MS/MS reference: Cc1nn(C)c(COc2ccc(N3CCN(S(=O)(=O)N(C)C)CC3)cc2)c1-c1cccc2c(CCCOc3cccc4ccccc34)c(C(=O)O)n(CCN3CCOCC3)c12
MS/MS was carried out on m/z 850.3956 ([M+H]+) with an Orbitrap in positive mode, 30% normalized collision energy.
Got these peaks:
100.0755  100 = C5H10NO+; 114.0912  65 = C6H12NO+; 112.0755  14 = C6H10NO+; 521.2924  6; 70.0650  4 = C4H8N+; 183.0808  3 = C13H11O+; 335.1645  2; 336.1719  2
